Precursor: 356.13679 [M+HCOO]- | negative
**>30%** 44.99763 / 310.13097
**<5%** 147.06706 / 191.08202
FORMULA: C16H17N5O2
FRAGMENTS: 310.13097 C16H16N5O2-
SMILES: C(NC(=O)NCc1ccc(OC)cc1)c1nnc2ccccn12
INSTRUMENT: Orbitrap ID-X
COLLISION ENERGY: NCE 20
